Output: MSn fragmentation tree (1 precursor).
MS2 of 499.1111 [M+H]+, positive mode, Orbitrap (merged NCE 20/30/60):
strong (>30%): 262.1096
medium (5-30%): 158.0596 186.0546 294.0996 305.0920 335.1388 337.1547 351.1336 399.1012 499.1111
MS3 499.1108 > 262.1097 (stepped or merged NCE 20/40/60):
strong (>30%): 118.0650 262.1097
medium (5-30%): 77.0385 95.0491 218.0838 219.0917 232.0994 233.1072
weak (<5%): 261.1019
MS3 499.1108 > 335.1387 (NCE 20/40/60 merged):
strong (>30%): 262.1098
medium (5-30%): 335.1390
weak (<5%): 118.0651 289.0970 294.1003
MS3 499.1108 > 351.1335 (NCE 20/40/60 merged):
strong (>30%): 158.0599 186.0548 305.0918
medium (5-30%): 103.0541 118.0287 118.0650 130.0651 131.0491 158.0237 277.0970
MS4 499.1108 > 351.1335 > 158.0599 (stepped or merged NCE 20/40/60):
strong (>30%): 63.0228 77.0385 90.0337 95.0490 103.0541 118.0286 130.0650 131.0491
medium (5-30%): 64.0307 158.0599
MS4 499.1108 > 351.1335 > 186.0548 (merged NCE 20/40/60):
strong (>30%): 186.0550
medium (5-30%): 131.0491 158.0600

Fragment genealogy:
C23H23N4O5S2+ -(C3H4N2O2S2)-> C20H19N2O3+
1. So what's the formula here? C23H22N4O5S2
2. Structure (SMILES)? CCOC(=O)C1(C)C=C(Nc2ccc(S(=O)(=O)Nc3nccs3)cc2)C(=O)N1c1ccccc1
